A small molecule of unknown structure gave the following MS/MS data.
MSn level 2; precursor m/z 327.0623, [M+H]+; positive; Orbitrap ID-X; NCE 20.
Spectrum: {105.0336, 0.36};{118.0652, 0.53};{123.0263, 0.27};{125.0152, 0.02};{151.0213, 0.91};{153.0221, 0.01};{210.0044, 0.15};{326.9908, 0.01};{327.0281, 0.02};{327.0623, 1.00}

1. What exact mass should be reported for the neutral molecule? 326.0548
2. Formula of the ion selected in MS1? C17H15N2OS2+
3. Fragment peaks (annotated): 151.0213 C8H7OS+, 123.0263 C7H7S+, 105.0336 C7H5O+
4. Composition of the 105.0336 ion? C7H5O+
5. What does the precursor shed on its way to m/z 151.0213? C9H8N2S
6. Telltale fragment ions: 105.0336 = benzoyl
7. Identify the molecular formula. C17H14N2OS2
8. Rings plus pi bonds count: 12
9. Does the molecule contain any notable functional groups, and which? ketone, thioether, benzene ring
10. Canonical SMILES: Cc1ccccc1-c1nsc(SCC(=O)c2ccccc2)n1
